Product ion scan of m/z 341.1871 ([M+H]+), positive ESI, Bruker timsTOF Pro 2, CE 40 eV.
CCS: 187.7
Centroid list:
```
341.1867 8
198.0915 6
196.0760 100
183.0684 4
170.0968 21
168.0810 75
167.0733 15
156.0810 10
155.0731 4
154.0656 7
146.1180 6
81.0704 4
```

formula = C20H24N2O3
smiles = C1C(C(=O)N2CC(CO)CC(CO)C2)C1c1ccnc2ccccc12
